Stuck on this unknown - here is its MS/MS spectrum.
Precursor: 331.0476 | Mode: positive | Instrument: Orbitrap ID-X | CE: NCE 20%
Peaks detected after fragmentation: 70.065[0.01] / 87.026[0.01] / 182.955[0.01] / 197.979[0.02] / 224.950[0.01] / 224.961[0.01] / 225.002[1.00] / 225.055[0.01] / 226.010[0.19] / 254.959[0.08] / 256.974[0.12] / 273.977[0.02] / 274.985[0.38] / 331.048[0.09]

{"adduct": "[M+H]+", "formula": "C13H19BrN2OS", "smiles": "CC(C)(C)[S+]([O-])N1CCCC1c1cncc(Br)c1"}
